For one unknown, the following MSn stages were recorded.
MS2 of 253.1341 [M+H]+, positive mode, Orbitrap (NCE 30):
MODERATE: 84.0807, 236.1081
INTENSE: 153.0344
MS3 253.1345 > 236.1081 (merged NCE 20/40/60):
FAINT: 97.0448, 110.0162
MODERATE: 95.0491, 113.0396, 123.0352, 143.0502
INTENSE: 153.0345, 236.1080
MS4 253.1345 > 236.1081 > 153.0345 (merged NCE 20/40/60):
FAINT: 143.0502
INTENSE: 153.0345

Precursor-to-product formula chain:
C13H18FN2O2+ -(H3N)-> C13H15FNO2+ -(C5H9N)-> C8H6FO2+
Formula: C13H17FN2O2
Smiles: COc1ccc(C(=O)NCC2(CN)CC2)cc1F
